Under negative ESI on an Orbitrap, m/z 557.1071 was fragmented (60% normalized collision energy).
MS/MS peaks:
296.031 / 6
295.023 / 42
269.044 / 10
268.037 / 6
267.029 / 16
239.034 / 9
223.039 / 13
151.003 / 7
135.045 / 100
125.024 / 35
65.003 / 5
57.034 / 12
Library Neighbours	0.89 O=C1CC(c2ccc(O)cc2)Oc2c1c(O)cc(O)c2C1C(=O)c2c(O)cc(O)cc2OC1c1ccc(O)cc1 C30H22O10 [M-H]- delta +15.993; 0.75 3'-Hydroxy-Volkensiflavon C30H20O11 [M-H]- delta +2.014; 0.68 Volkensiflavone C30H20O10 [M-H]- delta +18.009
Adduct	[M-H]-
Formula	C30H22O11
Fragments	295.023 C16H7O6-; 135.045 C8H7O2-; 125.024 C6H5O3-
Smiles	O=C1CC(c2ccc(O)cc2)Oc2c1c(O)cc(O)c2C1C(=O)c2c(O)cc(O)cc2OC1c1ccc(O)c(O)c1
